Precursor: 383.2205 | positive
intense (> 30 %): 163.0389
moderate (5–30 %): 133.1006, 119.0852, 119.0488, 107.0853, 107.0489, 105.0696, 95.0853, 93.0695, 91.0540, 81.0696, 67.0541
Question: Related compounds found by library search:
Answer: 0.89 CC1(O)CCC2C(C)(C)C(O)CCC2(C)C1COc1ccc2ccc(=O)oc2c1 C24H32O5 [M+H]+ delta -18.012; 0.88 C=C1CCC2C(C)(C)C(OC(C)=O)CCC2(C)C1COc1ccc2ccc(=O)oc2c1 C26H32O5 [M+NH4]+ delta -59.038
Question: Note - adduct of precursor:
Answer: [M+H]+
Question: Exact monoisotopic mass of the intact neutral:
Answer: 382.2144
Question: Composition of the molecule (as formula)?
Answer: C24H30O4
Question: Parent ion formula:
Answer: C24H31O4+
Question: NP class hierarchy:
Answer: Shikimates and Phenylpropanoids > Coumarins > Simple coumarins
Question: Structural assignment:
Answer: C=C1CCC2C(C)(C)C(O)CCC2(C)C1COc1ccc2ccc(=O)oc2c1
Question: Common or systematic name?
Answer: Gummosin
Question: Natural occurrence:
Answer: Ferula assa-foetida, Ferula kokanica and others
Question: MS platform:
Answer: Orbitrap ID-X
Question: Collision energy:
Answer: NCE 60
